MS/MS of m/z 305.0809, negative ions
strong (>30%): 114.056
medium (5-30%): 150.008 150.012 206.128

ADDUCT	[M-H]-
FORMULA	C14H15ClN4O2
FRAGMENTS	114.056 C5H8NO2-
NAME	1-{[1-(4-chlorophenyl)-1H-1,2,3-triazol-4-yl]methyl}pyrrolidine-2-carboxylic acid
SMILES	O=C(O)C1CCCN1Cc1cn(-c2ccc(Cl)cc2)nn1
INSTRUMENT	Bruker timsTOF Pro 2
COLLISION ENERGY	40 eV
CCS	180.0
